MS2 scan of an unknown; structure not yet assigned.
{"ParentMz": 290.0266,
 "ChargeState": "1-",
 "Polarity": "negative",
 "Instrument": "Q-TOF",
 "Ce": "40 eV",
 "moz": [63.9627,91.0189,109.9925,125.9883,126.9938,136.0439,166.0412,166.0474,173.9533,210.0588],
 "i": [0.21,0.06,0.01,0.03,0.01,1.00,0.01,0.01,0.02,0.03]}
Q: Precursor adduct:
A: [M-H]-
Q: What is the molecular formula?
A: C11H14ClNO4S
Q: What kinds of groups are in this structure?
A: carboxylic acid; sulfonamide; benzene ring; aryl chloride
Q: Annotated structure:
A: CC(C)(C)NS(=O)(=O)c1cc(C(=O)O)ccc1Cl
